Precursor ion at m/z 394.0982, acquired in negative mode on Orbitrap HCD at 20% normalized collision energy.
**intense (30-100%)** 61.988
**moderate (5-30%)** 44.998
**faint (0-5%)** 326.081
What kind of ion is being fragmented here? [M+HCOO]-
Suggest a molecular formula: C18H15N5OS
